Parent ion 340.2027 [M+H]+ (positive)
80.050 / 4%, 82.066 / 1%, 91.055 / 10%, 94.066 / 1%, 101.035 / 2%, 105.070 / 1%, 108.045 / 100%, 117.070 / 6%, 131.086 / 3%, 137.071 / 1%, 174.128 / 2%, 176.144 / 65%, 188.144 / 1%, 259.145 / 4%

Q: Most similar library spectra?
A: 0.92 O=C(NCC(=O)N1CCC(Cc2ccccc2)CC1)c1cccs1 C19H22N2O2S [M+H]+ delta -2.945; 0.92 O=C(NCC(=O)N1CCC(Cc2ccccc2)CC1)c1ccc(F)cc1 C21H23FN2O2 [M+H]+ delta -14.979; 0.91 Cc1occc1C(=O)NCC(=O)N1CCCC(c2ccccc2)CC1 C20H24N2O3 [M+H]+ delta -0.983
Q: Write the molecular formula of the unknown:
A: C20H25N3O2
Q: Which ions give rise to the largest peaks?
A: 176.144 C12H18N+; 108.045 C6H6NO+; 91.055 C7H7+
Q: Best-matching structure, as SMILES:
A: Cn1cccc1C(=O)NCC(=O)N1CCC(Cc2ccccc2)CC1
Q: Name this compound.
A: N-[2-(4-benzylpiperidin-1-yl)-2-oxoethyl]-1-methyl-1H-pyrrole-2-carboxamide
Q: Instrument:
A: Bruker timsTOF Pro 2
Q: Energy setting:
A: 40 eV
Q: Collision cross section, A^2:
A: 191.4
